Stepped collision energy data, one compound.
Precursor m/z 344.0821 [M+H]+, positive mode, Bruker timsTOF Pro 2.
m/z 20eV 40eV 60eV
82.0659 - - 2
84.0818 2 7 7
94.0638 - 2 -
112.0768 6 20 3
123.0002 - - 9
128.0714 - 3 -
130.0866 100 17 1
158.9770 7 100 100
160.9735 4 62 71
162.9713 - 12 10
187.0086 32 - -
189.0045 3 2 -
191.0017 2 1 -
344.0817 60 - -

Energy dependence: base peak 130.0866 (C6H12NO2+) at low CE -> 158.9770 (C7H5Cl2+) at high CE.
- Proposed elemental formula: C16H19Cl2NO3
- Can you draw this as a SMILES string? c1c(Cl)ccc(CC(C)C(=O)N2CCC(C(=O)O)CC2)c1Cl
